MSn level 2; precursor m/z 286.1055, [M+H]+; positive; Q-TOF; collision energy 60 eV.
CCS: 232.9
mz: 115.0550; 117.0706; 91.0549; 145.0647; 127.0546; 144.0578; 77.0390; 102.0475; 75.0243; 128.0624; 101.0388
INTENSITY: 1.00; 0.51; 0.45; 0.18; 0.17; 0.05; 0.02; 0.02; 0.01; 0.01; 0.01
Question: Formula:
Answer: C14H14F3NO2
Question: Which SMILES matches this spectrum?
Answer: CC(c1cc2ccccc2o1)N(C)C(=O)CC(F)(F)F
